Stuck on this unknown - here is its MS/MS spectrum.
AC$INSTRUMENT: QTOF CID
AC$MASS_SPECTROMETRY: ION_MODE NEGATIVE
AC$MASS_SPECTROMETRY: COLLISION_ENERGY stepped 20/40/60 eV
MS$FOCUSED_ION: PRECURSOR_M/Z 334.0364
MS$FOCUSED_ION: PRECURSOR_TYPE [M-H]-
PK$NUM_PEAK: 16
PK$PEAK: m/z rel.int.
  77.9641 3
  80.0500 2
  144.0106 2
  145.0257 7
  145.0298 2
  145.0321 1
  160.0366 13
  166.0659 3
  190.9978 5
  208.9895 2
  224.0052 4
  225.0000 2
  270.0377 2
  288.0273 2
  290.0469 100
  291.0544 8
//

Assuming [M-H]-, subtracting the adduct gives 334.0364 + 1.0073 = 335.0437 Da for the neutral.
Elemental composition C13H12F3NO4S (-0.7 ppm, RDBE 7), picked from 95 formulas within 10 ppm.
Fragments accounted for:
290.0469 C12H11F3NO2S-, loss of carbon dioxide (CO2)
145.0257 C7H4F3-, loss of C6H7NO4S
77.9641 NO2S-, loss of C13H11F3O2
Likely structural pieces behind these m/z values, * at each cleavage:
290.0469 *c1ccc(C(F)(F)F)cc1S(=O)(=O)NC1C=CCC1
145.0257 *c1ccc(C(F)(F)F)cc1*
77.9641 *NS(*)(=O)=O
In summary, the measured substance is O=C(O)c1ccc(C(F)(F)F)cc1S(=O)(=O)NC1C=CCC1, of composition C13H12F3NO4S.
